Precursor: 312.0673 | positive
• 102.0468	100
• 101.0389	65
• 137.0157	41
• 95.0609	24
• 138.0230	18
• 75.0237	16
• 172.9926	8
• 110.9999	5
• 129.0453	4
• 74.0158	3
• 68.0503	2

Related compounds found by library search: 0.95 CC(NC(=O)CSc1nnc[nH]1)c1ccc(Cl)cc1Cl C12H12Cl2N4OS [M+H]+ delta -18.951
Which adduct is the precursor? [M+H]+
Which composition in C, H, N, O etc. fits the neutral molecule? C14H15Cl2N3O
What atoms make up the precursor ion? C14H16Cl2N3O+
What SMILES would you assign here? N(C(=O)Cc1cnn(C)c1)C(C)c1ccc(Cl)cc1Cl
State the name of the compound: N-[(1S)-1-(2,4-dichlorophenyl)ethyl]-2-(1-methyl-1H-pyrazol-4-yl)acetamide
Which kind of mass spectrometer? Bruker timsTOF Pro 2
Energy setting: 60 eV
CCS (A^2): 178.8
